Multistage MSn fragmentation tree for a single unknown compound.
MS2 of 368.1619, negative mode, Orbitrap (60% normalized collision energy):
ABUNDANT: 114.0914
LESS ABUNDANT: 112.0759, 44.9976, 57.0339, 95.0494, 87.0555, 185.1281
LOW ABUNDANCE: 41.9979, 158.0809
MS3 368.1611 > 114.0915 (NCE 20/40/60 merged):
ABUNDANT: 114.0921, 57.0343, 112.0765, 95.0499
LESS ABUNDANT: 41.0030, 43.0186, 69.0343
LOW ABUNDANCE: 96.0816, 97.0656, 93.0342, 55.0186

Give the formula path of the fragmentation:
C17H23FN3O5- -(C11H11FN2O4)-> C6H12NO-
Precursor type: [M+HCOO]-. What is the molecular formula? C16H22FN3O3. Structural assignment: CCNC(=O)NC1CCCC(OC(=O)Nc2ccc(F)cc2)C1.
